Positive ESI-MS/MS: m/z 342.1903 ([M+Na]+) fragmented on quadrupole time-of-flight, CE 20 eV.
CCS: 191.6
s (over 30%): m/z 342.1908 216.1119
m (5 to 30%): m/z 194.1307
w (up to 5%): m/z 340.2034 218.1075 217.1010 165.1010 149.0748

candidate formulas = C16H25N5O2 (+0.8 ppm), C15H29NO6 (+5.0 ppm), C14H24F3N5 (+8.5 ppm), C16H30FNO2S (+9.2 ppm), C13H29N5O2S (-9.8 ppm); 11 CHNOPSFCl formulas within 10 ppm
formula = C16H25N5O2
fragments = 216.1119 C10H15N3NaO+, 194.1307 C10H16N3O+
rdbe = 7
smiles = CC(C)(NCc1nnc(C2CCC2)o1)c1noc(C(C)(C)C)n1
